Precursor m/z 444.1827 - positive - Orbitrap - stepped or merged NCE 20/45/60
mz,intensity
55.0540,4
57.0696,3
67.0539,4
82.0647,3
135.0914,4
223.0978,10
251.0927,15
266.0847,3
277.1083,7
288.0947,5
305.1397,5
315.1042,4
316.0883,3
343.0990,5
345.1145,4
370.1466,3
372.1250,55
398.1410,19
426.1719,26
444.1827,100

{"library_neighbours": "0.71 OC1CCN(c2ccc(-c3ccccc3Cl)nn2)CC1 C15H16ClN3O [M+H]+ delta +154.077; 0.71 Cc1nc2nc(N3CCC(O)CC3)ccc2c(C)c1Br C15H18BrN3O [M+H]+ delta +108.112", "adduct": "[M+H]+", "neutral_mass": "443.1758", "formula": "C25H22FN5O2", "fragments": "426.1719 C25H21FN5O+, 398.1410 C23H17FN5O+, 372.1250 C21H15FN5O+", "smiles": "O=C1Cc2cc(-c3c(-c4ccc(F)cc4)nn4c(N5CCC(O)CC5)nccc34)ccc2N1"}
